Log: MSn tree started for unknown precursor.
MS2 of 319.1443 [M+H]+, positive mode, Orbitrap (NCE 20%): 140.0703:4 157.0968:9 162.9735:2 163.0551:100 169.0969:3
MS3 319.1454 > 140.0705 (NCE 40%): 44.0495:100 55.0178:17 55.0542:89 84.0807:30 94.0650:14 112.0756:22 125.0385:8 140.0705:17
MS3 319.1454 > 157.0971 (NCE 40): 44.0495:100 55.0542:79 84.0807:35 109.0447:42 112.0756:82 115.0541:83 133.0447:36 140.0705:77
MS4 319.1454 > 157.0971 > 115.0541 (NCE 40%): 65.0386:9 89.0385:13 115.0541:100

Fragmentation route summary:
C17H20FN2O3+ -(C10H10FNO)-> C7H10NO2+
C17H20FN2O3+ -(C10H7FO)-> C7H13N2O2+
- Determine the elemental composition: C17H19FN2O3
- Structural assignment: Cc1c(CNC(=O)C2CCN(C)C(=O)C2)oc2ccc(F)cc12
- Compound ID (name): N-[(5-fluoro-3-methyl-1-benzofuran-2-yl)methyl]-1-methyl-2-oxopiperidine-4-carboxamide
